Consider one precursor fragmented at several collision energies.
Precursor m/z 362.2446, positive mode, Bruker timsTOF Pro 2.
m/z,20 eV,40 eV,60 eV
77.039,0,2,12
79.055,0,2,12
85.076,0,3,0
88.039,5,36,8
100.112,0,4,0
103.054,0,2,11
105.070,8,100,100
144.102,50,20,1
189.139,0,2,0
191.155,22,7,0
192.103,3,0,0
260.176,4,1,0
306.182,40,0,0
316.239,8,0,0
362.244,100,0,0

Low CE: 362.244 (C20H32N3O3+) most intense. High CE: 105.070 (C8H9+) most intense.
How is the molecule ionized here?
[M+H]+
Q: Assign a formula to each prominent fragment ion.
306.182 C16H24N3O3+, 191.155 C12H19N2+, 144.102 C7H14NO2+, 105.070 C8H9+, 103.054 C8H7+, 88.039 C3H6NO2+, 79.055 C6H7+, 77.039 C6H5+
Give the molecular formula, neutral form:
C20H31N3O3
Assigned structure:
CCC(C)N(CC(=O)O)CC(=O)N1CCN(Cc2ccccc2C)CC1
